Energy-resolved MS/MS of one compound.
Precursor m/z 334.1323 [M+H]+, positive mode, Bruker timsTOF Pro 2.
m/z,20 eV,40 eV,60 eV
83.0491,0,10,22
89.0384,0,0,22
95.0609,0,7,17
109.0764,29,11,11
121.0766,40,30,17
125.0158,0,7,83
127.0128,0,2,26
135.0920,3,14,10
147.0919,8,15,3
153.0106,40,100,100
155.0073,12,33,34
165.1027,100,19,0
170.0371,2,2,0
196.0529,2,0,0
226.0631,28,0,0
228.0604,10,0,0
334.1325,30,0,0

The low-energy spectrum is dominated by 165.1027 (C9H13N2O+), the high-energy spectrum by 153.0106 (C8H6ClO+).
- Major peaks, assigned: 226.0631 C11H13ClNO2+, 165.1027 C9H13N2O+, 153.0106 C8H6ClO+, 147.0919 C9H11N2+, 135.0920 C8H11N2+, 125.0158 C7H6Cl+, 121.0766 C7H9N2+, 109.0764 C6H9N2+
- Based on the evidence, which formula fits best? C17H20ClN3O2
- What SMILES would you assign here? Cc1ccc(C(=O)NC2CCOC(c3ccnn3C)C2)c(Cl)c1
- What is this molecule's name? 2-chloro-4-methyl-N-[2-(1-methyl-1H-pyrazol-5-yl)oxan-4-yl]benzamide
